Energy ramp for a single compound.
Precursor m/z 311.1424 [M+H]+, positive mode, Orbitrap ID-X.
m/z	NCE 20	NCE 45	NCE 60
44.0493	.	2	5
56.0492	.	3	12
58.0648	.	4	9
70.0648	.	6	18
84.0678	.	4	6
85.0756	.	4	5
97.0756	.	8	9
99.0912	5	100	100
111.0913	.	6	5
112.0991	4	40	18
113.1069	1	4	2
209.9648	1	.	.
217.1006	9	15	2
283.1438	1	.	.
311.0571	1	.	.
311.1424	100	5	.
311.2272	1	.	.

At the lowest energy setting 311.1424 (C15H23N2O3S+) is the base peak; at the highest, 99.0912 (C5H11N2+) is.
1. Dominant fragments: 217.1006 C9H17N2O2S+, 112.0991 C6H12N2+, 99.0912 C5H11N2+, 70.0648 C4H8N+, 56.0492 C3H6N+
2. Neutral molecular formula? C15H22N2O3S
3. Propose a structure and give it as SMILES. O=S(=O)(C1CC1)N1CCN(CCOc2ccccc2)CC1
4. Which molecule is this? 1-(cyclopropanesulfonyl)-4-(2-phenoxyethyl)piperazine
